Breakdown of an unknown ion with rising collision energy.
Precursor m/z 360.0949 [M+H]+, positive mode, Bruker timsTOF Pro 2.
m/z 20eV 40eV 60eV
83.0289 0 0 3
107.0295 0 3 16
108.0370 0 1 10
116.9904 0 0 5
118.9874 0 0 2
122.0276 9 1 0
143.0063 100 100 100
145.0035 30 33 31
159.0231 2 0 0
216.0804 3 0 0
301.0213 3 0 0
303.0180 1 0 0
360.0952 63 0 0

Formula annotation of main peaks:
143.0063 C7H5ClF+; 107.0295 C7H4F+
Formula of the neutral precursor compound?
C15H19ClFN3O2S
2D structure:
CCN(C)S(=O)(=O)c1c(C)nn(Cc2ccc(Cl)cc2F)c1C
State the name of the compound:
1-[(4-chloro-2-fluorophenyl)methyl]-N-ethyl-N,3,5-trimethyl-1H-pyrazole-4-sulfonamide
